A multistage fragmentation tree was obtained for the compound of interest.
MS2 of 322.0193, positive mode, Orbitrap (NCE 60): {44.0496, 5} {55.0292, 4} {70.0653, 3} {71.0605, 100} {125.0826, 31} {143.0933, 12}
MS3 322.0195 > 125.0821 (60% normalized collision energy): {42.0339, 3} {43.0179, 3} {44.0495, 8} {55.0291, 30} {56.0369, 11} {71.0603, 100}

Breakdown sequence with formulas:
C9H13ClN5O2S2+ -(C4H4ClNO2S2)-> C5H9N4+
ADDUCT	[M+H]+
FORMULA	C9H12ClN5O2S2
SMILES	CN(C)c1n[nH]c(CNS(=O)(=O)c2sccc2Cl)n1
